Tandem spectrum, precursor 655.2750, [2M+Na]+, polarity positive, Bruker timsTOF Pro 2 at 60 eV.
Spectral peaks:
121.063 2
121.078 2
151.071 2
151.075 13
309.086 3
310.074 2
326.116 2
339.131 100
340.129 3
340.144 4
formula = C17H20N2O4
smiles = COc1ccc(OC)c(CN(C(=O)c2cc(C)no2)C2CC2)c1
